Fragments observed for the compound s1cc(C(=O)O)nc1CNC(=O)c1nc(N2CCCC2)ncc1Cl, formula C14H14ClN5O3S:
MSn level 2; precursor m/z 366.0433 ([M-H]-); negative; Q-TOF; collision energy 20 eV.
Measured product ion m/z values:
258.082	20
294.059	85
322.054	100
366.044	7
